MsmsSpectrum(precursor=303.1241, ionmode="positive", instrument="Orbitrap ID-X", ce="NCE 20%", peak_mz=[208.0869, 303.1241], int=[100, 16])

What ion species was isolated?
[M+H]+
Neutral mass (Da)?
302.1168
Candidate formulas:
C18H14N4O (+0.2 ppm), C10H15F5N4O (+0.7 ppm), C18H22S2 (+1.8 ppm), C15H15FN4O2 (-3.6 ppm), C7H17ClF2N8O (-4.5 ppm); 22 CHNOPSFCl formulas within 5 ppm
Formula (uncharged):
C18H14N4O
Structure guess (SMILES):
N#Cc1cc(N2CC(Oc3ccncc3)C2)nc2ccccc12
